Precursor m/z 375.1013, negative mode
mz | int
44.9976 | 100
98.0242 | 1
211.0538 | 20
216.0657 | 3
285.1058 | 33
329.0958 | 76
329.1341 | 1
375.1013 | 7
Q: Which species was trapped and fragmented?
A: [M+HCOO]-
Q: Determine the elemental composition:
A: C17H18N2O3S
Q: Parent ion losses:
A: CH2O2 (formic acid from the adduct) to 329.0958
Q: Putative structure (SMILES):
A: CC(O)(CNC(=O)NCc1cccs1)c1cc2ccccc2o1
Q: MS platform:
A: Orbitrap ID-X
Q: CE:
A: NCE 15%
